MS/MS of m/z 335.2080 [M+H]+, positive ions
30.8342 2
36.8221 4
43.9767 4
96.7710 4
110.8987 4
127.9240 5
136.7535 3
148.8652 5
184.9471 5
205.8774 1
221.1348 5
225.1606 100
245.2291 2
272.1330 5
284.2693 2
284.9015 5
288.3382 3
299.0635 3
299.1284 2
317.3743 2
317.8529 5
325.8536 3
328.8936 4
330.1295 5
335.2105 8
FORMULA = C17H26N4O3
FRAGMENTS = 225.1606 C12H21N2O2+
SMILES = C1CC1c1noc(C2CN(C(=O)C3(O)CCCCC3)CCN2C)n1
INSTRUMENT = Bruker timsTOF Pro 2
COLLISION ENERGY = 20 eV
CCS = 204.2
